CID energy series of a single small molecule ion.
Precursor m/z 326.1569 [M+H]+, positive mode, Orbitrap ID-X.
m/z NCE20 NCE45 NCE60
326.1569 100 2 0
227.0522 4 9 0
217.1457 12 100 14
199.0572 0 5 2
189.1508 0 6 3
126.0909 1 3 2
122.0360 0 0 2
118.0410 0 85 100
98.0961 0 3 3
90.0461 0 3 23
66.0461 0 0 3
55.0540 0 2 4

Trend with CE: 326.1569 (C20H24NOS+) dominant early, 118.0410 (C8H6O+) dominant late.
Dominant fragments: 217.1457 C14H19NO+, 118.0410 C8H6O+, 90.0461 C7H6+
Give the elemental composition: C20H23NOS
What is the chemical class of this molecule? Benzene and substituted derivatives / Benzoic acids and derivatives
What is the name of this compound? 1-azepanyl-[4-[(phenylthio)methyl]phenyl]methanone
Molecular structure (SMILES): O=C(c1ccc(CSc2ccccc2)cc1)N1CCCCCC1
